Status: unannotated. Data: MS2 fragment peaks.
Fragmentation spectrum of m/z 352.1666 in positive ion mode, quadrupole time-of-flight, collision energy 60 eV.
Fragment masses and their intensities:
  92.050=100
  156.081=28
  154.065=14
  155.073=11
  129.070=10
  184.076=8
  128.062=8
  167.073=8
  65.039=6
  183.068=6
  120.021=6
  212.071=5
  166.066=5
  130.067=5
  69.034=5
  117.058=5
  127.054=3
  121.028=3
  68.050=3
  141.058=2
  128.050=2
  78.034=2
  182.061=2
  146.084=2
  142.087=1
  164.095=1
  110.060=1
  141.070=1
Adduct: [M+H]+
Formula: C20H21N3O3
Smiles: O=C(NC1CN(C(=O)c2cccc(OCc3cccnc3)c2)C1)C1CC1
